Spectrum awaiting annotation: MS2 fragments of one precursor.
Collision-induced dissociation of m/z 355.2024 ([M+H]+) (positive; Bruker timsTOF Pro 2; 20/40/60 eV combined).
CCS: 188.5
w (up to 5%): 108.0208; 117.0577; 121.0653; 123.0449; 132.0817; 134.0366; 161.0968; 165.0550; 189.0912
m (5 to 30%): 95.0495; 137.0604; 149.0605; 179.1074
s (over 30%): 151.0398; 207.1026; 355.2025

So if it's [M+H]+, the molecule itself is 355.2024 - 1.0073 = 354.1951 Da.
Only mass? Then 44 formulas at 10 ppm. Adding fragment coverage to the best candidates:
C18H27FN2O4 -1.0 ppm, 100%
C21H26N2O3 +2.2 ppm, 100%
C16H27ClN6O +4.6 ppm, 100%
C15H27N6O2P +5.1 ppm, 100%
C18H30N2O3S -7.3 ppm, 100%
Fragment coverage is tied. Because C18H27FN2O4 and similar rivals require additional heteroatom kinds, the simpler C21H26N2O3 is chosen (+2.2 ppm; RDBE 10).
Which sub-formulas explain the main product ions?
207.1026 C12H15O3+, loss of C9H12N2
179.1074 C11H15O2+, loss of C10H12N2O
151.0398 C8H7O3+, loss of C13H20N2
149.0605 C9H9O2+, loss of C12H18N2O
137.0604 C8H9O2+, loss of C13H18N2O
121.0653 C8H9O+, loss of C13H18N2O2
95.0495 C6H7O+, loss of C15H20N2O2
Annotation: COc1ccc(C(=O)NCC2(c3ccccn3)CC2)c(OCC(C)C)c1, C21H26N2O3
